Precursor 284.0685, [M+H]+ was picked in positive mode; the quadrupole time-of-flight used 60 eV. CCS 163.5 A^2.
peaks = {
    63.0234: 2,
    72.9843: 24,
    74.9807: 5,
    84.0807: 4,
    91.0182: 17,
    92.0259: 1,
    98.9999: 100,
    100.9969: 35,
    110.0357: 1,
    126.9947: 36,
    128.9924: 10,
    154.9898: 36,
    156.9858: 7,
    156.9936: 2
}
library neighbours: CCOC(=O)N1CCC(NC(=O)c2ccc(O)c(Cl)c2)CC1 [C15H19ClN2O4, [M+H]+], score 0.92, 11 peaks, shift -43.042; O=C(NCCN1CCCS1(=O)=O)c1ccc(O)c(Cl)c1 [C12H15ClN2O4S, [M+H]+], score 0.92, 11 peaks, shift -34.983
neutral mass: 283.0611
formula: C13H14ClNO4
fragments: 154.9898 C7H4ClO2+, 126.9947 C6H4ClO+, 98.9999 C5H4Cl+
smiles: CN(C(=O)c1ccc(O)c(Cl)c1)C1CC(C(=O)O)C1
name: (1s,3s)-3-(N-methyl-3-chloro-4-hydroxybenzamido)cyclobutane-1-carboxylic acid
